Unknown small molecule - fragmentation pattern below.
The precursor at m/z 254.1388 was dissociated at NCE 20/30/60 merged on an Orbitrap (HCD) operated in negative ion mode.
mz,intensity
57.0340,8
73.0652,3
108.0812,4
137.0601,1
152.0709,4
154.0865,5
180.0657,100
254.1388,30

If [M-H]- is correct, the neutral compound is 254.1388 + 1.0073 = 255.1461 Da.
The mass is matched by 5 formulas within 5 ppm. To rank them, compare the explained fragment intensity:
C13H21NO4 -3.8 ppm, 100%
C7H22N5O3P +0.2 ppm, 97%
C11H23F2NOS -3.0 ppm, 89%
C8H22ClN5O2 -0.5 ppm, 9%
Fragment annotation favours C13H21NO4, with a -3.8 ppm error and RDBE of 4.
Taking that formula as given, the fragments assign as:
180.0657 C9H10NO3-, loss of C4H10O
154.0865 C8H12NO2-, loss of a Boc group, as isobutene + CO2 (C5H8O2)
152.0709 C8H10NO2-, loss of C5H10O2
108.0812 C7H10N-, loss of C6H10O4
73.0652 C4H9O-, loss of C9H11NO3
57.0340 C3H5O-, loss of C10H15NO3
Which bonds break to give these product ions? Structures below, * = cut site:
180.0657 *C(=O)N1CCC2(CC2)CC1C(=O)O
154.0865 *N1CCC2(CC2)CC1C(=O)O
152.0709 *N1CCC2(CC2)CC1C(=O)O
108.0812 *C1CC2(CCN1*)CC2
Correct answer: CC(C)(C)OC(=O)N1CCC2(CC2)CC1C(=O)O with formula C13H21NO4
